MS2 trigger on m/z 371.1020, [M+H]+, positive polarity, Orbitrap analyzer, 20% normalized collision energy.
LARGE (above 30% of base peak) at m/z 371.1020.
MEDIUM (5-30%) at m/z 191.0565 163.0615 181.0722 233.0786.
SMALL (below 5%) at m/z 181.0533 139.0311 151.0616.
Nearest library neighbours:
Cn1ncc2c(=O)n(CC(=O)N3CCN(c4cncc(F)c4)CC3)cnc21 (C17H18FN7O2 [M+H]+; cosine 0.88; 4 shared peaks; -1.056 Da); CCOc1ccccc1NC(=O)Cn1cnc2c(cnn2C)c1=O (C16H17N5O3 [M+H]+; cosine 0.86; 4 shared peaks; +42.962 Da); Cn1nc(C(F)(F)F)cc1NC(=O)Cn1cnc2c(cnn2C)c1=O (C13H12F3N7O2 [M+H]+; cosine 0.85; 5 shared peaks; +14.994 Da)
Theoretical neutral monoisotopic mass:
370.0945
Which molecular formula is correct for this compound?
C17H15ClN6O2
What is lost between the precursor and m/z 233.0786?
C8H7Cl
Functional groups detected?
benzene ring; imidazole; pyrimidine; aryl chloride
Best-matching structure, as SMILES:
Cn1cnc2ncn(Cc3nc(CCc4ccc(Cl)cc4)no3)c(=O)c21
